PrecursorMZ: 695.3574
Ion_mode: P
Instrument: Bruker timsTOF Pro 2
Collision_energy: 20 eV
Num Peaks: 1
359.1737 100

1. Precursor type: [2M+Na]+
2. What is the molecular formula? C21H24N2O2
